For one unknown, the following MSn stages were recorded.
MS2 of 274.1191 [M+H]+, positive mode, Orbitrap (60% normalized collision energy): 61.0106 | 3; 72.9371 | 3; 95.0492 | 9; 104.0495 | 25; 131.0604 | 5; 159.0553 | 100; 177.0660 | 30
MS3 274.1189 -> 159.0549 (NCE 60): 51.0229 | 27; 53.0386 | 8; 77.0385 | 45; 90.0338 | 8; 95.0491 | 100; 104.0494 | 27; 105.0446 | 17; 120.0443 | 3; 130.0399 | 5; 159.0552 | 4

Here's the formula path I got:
C14H16N3O3+ -(C5H9NO2)-> C9H7N2O+
1. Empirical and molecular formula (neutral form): C14H15N3O3
2. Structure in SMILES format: OC(=O)C1CCN(C(=O)c2nn(C)c3ccccc23)C1
